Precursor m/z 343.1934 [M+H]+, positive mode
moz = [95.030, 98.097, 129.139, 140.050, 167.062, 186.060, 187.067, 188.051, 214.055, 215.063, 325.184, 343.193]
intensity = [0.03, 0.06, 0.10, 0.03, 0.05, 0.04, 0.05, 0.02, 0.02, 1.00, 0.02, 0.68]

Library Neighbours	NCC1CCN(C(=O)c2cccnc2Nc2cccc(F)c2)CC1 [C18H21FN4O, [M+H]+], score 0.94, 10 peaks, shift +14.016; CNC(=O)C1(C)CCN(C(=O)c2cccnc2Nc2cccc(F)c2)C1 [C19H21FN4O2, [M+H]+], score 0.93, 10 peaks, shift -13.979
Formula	C19H23FN4O
Smiles	CNCC1CCCN(C(=O)c2cccnc2Nc2cccc(F)c2)C1
Name	N-(3-fluorophenyl)-3-{3-[(methylamino)methyl]piperidine-1-carbonyl}pyridin-2-amine
Instrument	Bruker timsTOF Pro 2
Collision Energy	stepped 20/40/60 eV
Ccs	174.8
